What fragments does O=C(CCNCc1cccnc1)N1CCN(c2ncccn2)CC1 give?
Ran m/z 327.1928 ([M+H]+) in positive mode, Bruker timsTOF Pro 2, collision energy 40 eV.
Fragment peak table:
strong (>30%): 165.114 122.072 121.076 92.050
medium (5-30%): 219.124 207.124 163.096 149.084 148.087 94.065
weak (<5%): 191.095 86.060
